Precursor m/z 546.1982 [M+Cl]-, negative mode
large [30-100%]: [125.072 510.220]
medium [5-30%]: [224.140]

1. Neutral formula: C23H37N5O4S2
2. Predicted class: Benzenoids / Benzene and substituted derivatives
3. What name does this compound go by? Litronesib
4. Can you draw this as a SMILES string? C1(NC(=O)C(C)(C)C)=NN(C(=O)C(C)(C)C)C(CNS(=O)(=O)CCNCC)(c2ccccc2)S1
5. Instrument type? Orbitrap ID-X, MSn scans merged into one pseudo-MS2
6. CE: merged NCE 15/20/40/60
